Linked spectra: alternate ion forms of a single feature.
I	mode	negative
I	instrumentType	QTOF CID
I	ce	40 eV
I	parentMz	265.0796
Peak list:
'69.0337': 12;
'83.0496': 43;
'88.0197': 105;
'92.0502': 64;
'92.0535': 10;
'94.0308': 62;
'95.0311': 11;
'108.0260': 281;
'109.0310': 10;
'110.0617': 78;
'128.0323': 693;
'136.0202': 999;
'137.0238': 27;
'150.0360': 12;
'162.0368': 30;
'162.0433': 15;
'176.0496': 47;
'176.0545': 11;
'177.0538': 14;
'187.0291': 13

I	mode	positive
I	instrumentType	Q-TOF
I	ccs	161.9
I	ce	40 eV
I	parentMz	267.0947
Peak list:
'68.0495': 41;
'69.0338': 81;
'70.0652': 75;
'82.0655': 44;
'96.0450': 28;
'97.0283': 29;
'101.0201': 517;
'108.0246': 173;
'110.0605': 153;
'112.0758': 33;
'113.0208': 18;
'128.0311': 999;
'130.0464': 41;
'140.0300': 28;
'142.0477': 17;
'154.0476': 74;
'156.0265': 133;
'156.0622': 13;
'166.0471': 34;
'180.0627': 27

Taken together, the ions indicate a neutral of 266.0869 from 265.0796 as [M-H]-; 266.0874 from 267.0947 as [M+H]+.
formula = C13H12F2N2O2
fragments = from the [M+H]+ precursor, 156.0265 C7H4F2NO+; 128.0311 C6H4F2N+; 110.0605 C6H8NO+; 108.0246 C6H3FN+; 70.0652 C4H8N+
smiles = Cc1noc(C)c1CC(=O)Nc1cc(F)ccc1F
